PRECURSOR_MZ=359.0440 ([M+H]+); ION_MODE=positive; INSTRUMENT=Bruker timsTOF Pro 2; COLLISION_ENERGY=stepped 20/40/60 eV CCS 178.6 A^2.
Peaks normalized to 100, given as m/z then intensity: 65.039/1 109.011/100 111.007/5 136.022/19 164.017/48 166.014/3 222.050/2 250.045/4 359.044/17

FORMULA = C16H11FN4OS2
SMILES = Fc1ccccc1-c1nnc(SCc2coc(-c3cccs3)n2)[nH]1
